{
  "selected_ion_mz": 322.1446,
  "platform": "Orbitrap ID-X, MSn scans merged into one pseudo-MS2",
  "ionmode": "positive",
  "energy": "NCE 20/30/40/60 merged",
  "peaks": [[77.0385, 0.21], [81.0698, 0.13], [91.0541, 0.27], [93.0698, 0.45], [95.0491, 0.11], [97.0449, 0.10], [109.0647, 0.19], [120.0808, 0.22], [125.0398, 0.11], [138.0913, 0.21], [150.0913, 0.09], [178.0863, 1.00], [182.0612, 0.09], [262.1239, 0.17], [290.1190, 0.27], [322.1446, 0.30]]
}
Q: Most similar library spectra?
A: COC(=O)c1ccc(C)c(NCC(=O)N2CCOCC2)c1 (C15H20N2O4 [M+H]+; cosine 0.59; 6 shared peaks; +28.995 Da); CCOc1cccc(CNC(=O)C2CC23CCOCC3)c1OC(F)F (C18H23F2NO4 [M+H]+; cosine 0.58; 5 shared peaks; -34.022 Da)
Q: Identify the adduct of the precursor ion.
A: [M+H]+
Q: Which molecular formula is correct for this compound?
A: C17H20FNO4
Q: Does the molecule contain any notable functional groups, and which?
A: ester; amide; methoxy; benzene ring; piperidine; aryl fluoride
Q: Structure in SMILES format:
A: COC(=O)C1CC12CCN(C(=O)COc1ccc(F)cc1)CC2
